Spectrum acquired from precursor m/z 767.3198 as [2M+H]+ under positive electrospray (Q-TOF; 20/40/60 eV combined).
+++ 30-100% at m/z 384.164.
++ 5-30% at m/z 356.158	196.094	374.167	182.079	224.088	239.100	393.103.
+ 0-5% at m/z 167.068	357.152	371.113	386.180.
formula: C20H19F2N5O
fragments: 224.088 C12H12F2NO+
groups: amide, benzene ring, pyrrolidine, aryl fluoride
smiles: Cc1ccc(-c2nnn(CC(=O)N3CCC(c4c(F)cccc4F)C3)n2)cc1
